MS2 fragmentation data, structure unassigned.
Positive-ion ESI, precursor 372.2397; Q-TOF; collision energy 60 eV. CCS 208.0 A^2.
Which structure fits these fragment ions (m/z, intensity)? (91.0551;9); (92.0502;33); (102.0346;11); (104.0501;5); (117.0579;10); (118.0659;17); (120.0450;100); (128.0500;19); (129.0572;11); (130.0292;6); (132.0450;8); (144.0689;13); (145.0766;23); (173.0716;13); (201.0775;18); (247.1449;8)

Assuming [M+H]+, subtracting the adduct gives 372.2397 - 1.0073 = 371.2324 Da for the neutral.
We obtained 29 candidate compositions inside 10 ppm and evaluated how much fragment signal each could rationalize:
C20H29N5O2 +0.8 ppm, 100%
C17H30FN5O3 -2.3 ppm, 65%
C15H30ClN9 +3.1 ppm, 69%
C18H34N3O3P -3.7 ppm, 65%
Formula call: C20H29N5O2 | +0.8 ppm | RDBE 9
Peak-by-peak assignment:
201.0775 C10H9N4O+, loss of C10H21NO
173.0716 C10H9N2O+, loss of C10H21N3O
145.0766 C9H9N2+, loss of C11H21N3O2
128.0500 C9H6N+, loss of C11H24N4O2
120.0450 C7H6NO+, loss of C13H24N4O
118.0659 C8H8N+, loss of C12H22N4O2
92.0502 C6H6N+, loss of C14H24N4O2
Substructures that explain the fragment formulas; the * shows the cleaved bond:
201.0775 *C(=O)c1ccc(NCc2cn(*)nn2)cc1
120.0450 *Nc1ccc(C(*)=O)cc1
92.0502 *Nc1ccc(*)cc1
Solution: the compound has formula C20H29N5O2 and SMILES CC(C)(C)n1cc(CNc2ccc(C(=O)N3CCC(CO)CC3)cc2)nn1.
